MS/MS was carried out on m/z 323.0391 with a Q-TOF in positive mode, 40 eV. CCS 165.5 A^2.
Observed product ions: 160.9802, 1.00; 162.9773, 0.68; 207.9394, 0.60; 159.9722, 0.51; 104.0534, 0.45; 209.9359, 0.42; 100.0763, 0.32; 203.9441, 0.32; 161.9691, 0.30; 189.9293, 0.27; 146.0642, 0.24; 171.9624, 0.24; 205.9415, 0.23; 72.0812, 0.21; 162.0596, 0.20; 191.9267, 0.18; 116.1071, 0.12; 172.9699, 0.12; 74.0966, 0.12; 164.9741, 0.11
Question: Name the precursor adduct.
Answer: [M+H]+
Question: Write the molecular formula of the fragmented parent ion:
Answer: C12H17Cl2N2O2S+
Question: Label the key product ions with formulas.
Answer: 207.9394 C6H4Cl2NOS+, 203.9441 C7H4Cl2NS+, 159.9722 C6H4Cl2N+, 104.0534 C4H10NS+, 100.0763 C5H10NO+
Question: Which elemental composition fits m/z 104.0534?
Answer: C4H10NS+
Question: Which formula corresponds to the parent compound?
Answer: C12H16Cl2N2O2S
Question: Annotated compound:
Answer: 2-[(3,5-dichloropyridin-2-yl)methanesulfinyl]-N,N-diethylacetamide
Question: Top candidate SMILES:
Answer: CCN(CC)C(=O)CS(=O)Cc1ncc(Cl)cc1Cl
